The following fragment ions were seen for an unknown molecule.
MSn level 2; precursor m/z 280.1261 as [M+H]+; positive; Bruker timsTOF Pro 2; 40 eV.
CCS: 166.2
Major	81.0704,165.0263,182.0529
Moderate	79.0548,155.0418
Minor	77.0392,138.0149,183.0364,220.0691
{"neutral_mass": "279.1183", "precursor_ion": "C14H16F2N3O+", "fragments": "182.0529 C8H6F2N3+; 165.0263 C8H3F2N2+; 81.0704 C6H9+", "formula": "C14H15F2N3O", "rdbe": "8", "groups": "alcohol, benzene ring, aryl fluoride", "smiles": "c1c(F)c(F)cc2nc(NC3CCC(O)CC3)cnc12"}
